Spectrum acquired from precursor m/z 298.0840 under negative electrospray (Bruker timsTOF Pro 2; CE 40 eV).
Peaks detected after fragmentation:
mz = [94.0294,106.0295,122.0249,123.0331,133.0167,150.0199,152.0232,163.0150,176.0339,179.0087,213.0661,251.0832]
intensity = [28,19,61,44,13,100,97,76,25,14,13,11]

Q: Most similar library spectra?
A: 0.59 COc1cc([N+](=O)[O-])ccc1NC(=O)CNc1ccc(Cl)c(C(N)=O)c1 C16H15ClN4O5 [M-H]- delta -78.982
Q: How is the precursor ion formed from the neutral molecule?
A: [M-H]-
Q: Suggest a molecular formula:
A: C15H13N3O4
Q: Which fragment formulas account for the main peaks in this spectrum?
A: 179.0087 C7H3N2O4-; 176.0339 C9H6NO3-; 163.0150 C7H3N2O3-; 150.0199 C7H4NO3-; 123.0331 C6H5NO2-; 122.0249 C6H4NO2-; 106.0295 C6H4NO-; 94.0294 C5H4NO-
Q: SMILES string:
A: O=C(Nc1ccc(O)c([N+](=O)[O-])c1)C1CC1c1cccnc1
Q: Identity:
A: N-(4-hydroxy-3-nitrophenyl)-2-(pyridin-3-yl)cyclopropane-1-carboxamide
